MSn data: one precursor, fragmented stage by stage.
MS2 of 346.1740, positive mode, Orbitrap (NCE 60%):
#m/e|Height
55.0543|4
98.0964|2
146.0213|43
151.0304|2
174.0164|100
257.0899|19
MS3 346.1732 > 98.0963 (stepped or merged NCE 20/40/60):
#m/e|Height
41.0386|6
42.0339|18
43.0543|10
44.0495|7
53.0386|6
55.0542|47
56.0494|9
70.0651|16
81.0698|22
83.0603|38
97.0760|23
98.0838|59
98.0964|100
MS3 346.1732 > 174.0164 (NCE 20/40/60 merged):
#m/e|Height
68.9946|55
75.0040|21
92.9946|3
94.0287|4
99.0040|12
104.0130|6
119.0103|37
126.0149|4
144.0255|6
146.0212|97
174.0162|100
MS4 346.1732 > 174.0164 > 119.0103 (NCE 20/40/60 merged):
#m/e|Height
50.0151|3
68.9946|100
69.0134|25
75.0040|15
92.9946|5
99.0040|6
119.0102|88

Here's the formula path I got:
C16H23F3N3O2+ -(C10H11F3N2O2)-> C6H12N+
C16H23F3N3O2+ -(C9H20N2O)-> C7H3F3NO+ -(C2HNO)-> C5H2F3+
Question: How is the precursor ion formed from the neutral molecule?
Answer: [M+H]+
Question: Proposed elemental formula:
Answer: C16H22F3N3O2
Question: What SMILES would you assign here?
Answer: CC1CN(C(=O)c2ccncc2C(F)(F)F)CCN1CC(C)(C)O
